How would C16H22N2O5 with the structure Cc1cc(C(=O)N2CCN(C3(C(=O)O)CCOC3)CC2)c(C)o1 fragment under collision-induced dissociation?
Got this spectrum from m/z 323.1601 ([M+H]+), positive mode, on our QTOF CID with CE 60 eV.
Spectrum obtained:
{"mz_array": [81.034,95.050,123.045], "intensity_array": [18,7,100]}
Collision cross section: 177.9
